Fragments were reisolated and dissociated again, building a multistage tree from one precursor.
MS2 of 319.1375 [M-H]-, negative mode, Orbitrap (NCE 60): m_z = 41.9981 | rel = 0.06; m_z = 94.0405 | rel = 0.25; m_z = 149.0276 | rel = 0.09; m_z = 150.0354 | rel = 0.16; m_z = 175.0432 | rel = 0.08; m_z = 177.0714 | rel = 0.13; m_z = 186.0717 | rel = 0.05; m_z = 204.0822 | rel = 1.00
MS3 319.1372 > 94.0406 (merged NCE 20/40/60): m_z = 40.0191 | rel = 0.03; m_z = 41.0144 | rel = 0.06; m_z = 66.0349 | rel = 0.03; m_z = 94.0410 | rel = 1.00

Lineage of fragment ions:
C16H17F2N4O- -(C12H13F2NO)-> C4H4N3-
Formula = C16H18F2N4O
Smiles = CC(NC(=O)C1(c2ccc(F)cc2F)CCCC1)c1ncn[nH]1
